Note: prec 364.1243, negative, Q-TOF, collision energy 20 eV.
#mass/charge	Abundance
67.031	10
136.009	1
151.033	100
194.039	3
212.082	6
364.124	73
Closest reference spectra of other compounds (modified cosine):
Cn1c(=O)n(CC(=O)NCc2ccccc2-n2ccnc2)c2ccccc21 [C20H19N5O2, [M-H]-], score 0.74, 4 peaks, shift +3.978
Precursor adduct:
[M-H]-
What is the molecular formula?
C19H19N5OS
Translate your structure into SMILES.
c12sc(C(=O)NCc3ccccc3Cn3cccn3)cc1c(C)nn2C
